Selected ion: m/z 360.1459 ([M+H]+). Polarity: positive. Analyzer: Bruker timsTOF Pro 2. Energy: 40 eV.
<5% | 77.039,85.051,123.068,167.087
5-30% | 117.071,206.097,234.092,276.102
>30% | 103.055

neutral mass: 359.1382
precursor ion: C20H18N5O2+
fragments: 276.102 C18H14NO2+; 234.092 C16H12NO+; 206.097 C15H12N+
formula: C20H17N5O2
rdbe: 15
groups: amide; benzene ring
smiles: O=C(CCc1nc(-c2ccccc2)c(-c2ccccc2)o1)Nc1nnc[nH]1
name: 3-(4,5-diphenyl-1,3-oxazol-2-yl)-N-(4H-1,2,4-triazol-3-yl)propanamide
